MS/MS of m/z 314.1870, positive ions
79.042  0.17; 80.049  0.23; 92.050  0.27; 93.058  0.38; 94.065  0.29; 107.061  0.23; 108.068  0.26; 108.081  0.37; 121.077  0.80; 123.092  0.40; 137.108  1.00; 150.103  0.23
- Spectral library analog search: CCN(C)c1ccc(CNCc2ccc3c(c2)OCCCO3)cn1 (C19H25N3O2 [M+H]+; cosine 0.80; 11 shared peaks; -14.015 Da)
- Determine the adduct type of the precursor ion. [M+H]+
- Proposed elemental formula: C18H23N3O2
- Proposed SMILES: c12cccc(CNCc3ccc(N(C)C)nc3)c1OCCCO2
- Instrument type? Bruker timsTOF Pro 2
- Which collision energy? 60 eV
- Collision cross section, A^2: 164.6
